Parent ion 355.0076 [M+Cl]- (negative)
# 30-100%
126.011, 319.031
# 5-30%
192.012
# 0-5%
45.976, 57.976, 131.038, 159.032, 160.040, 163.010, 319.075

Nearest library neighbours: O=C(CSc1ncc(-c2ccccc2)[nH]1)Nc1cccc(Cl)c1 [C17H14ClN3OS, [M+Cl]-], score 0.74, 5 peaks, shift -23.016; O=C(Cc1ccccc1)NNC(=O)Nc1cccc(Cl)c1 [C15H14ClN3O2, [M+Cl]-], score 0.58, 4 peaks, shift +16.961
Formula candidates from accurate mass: C11H12O11 (+0.7 ppm), C15H13ClN2O2S (-1.3 ppm), C12H11ClF2N2O4 (+2.1 ppm); 47 CHNOPSFCl formulas within 5 ppm
Predicted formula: C15H13ClN2O2S
In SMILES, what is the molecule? S=C(NCc1ccc2c(c1)OCO2)Nc1ccc(Cl)cc1
Instrument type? Orbitrap ID-X, MSn scans merged into one pseudo-MS2
Which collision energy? merged NCE 15/20/40/60
